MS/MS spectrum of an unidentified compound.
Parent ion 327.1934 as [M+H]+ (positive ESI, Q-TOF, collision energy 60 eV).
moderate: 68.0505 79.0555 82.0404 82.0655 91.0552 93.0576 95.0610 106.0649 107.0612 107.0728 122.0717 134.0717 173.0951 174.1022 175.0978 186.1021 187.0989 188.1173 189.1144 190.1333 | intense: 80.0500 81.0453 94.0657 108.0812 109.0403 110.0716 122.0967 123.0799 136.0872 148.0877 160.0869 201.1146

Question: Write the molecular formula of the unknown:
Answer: C17H22N6O
Question: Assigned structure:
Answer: O=C(Cn1ccnc1)N1CC(c2nc(C3CC3)n[nH]2)C(C2CC2)C1
